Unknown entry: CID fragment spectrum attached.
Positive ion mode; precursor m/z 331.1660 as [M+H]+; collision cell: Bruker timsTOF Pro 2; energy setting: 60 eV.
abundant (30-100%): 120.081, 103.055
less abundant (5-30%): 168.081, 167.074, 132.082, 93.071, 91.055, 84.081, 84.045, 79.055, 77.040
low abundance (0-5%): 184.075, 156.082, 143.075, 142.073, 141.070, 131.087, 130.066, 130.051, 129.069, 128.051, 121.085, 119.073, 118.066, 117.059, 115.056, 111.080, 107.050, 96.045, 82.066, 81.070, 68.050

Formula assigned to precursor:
C18H23N2O4+
Note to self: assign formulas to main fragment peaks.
132.082 C9H10N+, 120.081 C8H10N+, 103.055 C8H7+, 93.071 C7H9+, 91.055 C7H7+, 84.081 C5H10N+, 84.045 C4H6NO+, 77.040 C6H5+
Which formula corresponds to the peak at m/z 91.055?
C7H7+
Candidate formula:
C18H22N2O4
Count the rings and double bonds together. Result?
9
Identify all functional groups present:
carboxylic acid, amide, lactam, benzene ring
In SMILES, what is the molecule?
O=C(NC(Cc1ccccc1)C(=O)O)C1CC(=O)N(CC2CC2)C1
